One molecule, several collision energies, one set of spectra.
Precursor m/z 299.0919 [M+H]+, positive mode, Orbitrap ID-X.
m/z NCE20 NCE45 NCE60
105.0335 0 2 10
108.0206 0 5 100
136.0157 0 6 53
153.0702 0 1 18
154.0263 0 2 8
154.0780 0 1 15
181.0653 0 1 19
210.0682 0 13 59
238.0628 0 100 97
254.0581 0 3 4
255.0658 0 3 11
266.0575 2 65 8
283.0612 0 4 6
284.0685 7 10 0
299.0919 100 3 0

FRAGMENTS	284.0685 C16H12O5+; 266.0575 C16H10O4+; 255.0658 C15H11O4+; 238.0628 C15H10O3+; 210.0682 C14H10O2+
FORMULA	C17H14O5
CLASS	Phenylpropanoids and polyketides > Flavonoids > O-methylated flavonoids
SMILES	COc1cc2oc(-c3ccccc3)cc(=O)c2c(O)c1OC
NAME	Mosloflavone
